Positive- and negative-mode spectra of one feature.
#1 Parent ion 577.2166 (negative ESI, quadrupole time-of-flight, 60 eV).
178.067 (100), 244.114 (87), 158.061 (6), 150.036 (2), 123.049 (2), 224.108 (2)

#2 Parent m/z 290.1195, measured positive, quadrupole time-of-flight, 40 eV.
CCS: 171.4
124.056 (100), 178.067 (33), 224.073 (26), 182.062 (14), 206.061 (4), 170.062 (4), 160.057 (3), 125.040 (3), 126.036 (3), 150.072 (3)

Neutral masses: 289.1119 from 577.2166 as [2M-H]-; 289.1122 from 290.1195 as [M+H]+.
Provide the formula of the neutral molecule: C16H16FNO3. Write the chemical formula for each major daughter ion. from the [2M-H]- precursor, 244.114 C15H15FNO-; 178.067 C10H9FNO-; 158.061 C10H8NO-. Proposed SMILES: O=C(O)Cc1ccc(NC(=O)C2CC3C=CC2C3)cc1F.
